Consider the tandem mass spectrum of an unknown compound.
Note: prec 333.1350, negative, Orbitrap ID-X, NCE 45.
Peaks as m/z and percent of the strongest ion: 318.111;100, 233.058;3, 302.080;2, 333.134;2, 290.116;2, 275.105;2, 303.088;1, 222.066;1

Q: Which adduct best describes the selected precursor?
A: [M-H]-
Q: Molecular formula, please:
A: C19H18N4O2
Q: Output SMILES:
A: c1cc2nc(-c3ccc(OC)cc3)[nH]c2cc1C1=NNC(=O)CC1C
Q: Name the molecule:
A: pimobendan
